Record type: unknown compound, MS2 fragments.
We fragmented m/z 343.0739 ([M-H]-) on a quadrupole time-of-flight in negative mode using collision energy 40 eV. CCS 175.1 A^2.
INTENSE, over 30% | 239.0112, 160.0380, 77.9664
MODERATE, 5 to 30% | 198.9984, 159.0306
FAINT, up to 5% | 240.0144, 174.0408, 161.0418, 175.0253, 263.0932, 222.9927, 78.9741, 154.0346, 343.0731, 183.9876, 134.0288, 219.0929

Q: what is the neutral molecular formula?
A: C15H15F3N2O2S
Q: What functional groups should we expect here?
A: aniline nitrogen; sulfonamide; benzene ring; trifluoromethyl
Q: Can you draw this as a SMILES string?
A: Cc1ccccc1CNc1ccc(S(N)(=O)=O)c(C(F)(F)F)c1
